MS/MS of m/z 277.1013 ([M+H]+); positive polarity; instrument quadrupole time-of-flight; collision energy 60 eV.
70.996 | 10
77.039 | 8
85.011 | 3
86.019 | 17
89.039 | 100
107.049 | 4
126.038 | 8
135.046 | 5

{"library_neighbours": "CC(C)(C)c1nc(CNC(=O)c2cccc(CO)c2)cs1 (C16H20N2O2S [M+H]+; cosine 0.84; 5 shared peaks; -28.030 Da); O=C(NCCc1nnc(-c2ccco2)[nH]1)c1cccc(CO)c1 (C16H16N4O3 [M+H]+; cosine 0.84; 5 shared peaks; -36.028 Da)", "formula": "C14H16N2O2S", "fragments": "126.038 C6H8NS+, 107.049 C7H7O+, 89.039 C7H5+, 77.039 C6H5+", "smiles": "Cc1nc(CNC(=O)c2cccc(CO)c2)sc1C"}
